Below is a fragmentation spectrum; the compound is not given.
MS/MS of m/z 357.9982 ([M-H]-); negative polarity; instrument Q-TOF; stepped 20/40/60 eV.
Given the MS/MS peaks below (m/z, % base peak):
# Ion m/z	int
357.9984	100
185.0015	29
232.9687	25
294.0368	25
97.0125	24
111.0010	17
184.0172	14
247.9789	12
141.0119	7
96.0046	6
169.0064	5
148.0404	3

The [M-H]- assignment implies a neutral mass of 357.9982 + 1.0073 = 359.0055 Da.
Mass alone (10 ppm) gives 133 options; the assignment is C14H14ClNO4S2, error +0.6 ppm, RDBE 8.
Peak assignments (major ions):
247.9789 C8H7ClNO4S-, loss of C6H6S
232.9687 C8H6ClO4S-, loss of C6H7NS
141.0119 C7H6ClO-, loss of C7H7NO3S2
111.0010 C6H4Cl-, loss of C8H9NO4S2
97.0125 C5H5S-, loss of C9H8ClNO4S
Explained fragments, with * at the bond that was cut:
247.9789 *NS(=O)(=O)c1ccc(C(=O)OC)c(Cl)c1
232.9687 *S(=O)(=O)c1ccc(C(=O)OC)c(Cl)c1
141.0119 *C(=O)c1ccc(*)cc1Cl
111.0010 *c1ccc(*)c(Cl)c1
Hence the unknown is COC(=O)c1ccc(S(=O)(=O)NCCc2cccs2)cc1Cl, corresponding to C14H14ClNO4S2.
